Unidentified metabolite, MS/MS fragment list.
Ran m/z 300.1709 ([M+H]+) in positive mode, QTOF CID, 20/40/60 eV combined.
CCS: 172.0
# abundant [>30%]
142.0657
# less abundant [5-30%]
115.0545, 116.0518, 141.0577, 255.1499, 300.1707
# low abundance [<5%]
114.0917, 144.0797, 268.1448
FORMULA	C17H21N3O2
GROUPS	amide; methoxy; tertiary amine; benzene ring; pyridine; pyrrolidine
SMILES	COCC1(C(N)=O)CCCN1Cc1ccc2ncccc2c1
